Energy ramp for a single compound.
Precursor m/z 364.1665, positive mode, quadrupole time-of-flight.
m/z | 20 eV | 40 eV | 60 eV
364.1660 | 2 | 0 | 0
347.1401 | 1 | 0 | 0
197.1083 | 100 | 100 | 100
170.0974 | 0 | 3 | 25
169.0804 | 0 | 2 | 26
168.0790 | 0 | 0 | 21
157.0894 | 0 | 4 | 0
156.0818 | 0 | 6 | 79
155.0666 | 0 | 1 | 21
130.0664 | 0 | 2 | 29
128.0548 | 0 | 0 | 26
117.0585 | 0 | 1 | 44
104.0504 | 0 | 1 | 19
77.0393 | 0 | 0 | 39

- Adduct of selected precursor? [M+H]+
- Fragment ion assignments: 197.1083 C13H13N2+, 104.0504 C7H6N+, 77.0393 C6H5+
- Elemental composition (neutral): C21H21N3O3
- Report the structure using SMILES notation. COc1cccc(C(N)=O)c1OCc1nn(-c2ccccc2)c2c1CCC2
